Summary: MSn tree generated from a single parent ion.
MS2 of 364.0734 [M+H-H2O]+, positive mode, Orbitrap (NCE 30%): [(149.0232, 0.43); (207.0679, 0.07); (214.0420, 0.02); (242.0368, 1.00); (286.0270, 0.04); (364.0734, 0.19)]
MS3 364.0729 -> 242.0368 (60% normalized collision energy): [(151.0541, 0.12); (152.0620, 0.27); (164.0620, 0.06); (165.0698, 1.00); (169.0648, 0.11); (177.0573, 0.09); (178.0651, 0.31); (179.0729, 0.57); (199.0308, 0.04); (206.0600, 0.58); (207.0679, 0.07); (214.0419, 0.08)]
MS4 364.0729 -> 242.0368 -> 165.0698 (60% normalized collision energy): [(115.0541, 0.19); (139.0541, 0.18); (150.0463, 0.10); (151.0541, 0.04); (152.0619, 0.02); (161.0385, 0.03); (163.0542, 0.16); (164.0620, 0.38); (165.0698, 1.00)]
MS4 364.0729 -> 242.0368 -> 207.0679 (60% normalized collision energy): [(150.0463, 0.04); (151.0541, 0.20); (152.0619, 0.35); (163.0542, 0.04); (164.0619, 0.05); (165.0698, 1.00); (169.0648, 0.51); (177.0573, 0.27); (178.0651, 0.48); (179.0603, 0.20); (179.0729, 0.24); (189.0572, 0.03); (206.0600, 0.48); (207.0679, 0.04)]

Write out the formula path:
C21H15ClNO3+ -(C7H6O2)-> C14H9ClNO+ -(CClNO)-> C13H9+
C21H15ClNO3+ -(C7H6O2)-> C14H9ClNO+ -(Cl)-> C14H9NO+
Suggest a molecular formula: C21H16ClNO4. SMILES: O=C(Nc1ccc(Cl)cc1C(O)c1ccccc1)c1ccc2c(c1)OCO2.
